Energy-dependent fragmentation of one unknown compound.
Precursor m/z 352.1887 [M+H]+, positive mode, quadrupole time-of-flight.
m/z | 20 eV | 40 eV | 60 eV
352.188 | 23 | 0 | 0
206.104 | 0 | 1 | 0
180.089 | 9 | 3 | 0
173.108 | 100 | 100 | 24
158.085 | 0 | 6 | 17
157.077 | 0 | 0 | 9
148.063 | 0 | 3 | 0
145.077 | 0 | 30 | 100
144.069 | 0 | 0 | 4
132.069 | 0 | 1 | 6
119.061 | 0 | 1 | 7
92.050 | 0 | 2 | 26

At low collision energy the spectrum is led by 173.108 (C11H13N2+); at high energy, 145.077 (C9H9N2+) takes over.
{"fragments": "173.108 C11H13N2+; 158.085 C10H10N2+; 145.077 C9H9N2+", "formula": "C18H21N7O", "smiles": "CCn1c(C(C)Nc2cc(COC)nc3ncnn23)nc2ccccc21"}
